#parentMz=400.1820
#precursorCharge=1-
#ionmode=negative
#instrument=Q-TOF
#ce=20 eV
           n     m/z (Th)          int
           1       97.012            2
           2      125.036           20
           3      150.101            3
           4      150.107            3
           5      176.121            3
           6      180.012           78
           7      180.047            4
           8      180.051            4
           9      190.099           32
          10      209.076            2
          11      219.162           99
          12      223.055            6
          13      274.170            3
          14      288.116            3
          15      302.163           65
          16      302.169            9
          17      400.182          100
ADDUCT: [M-H]-
NEUTRAL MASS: 401.1885
PRECURSOR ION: C20H26N5O2S-
FRAGMENTS: 302.163 C15H20N5O2-; 219.162 C12H19N4-; 180.012 C8H6NO2S-
FORMULA: C20H27N5O2S
RDBE: 10
GROUPS: amide, aniline nitrogen, piperazine, thiophene, pyrimidine
SMILES: Cc1cc(N2CCN(C(=O)CNC(=O)c3ccc(C)s3)CC2)nc(C(C)C)n1
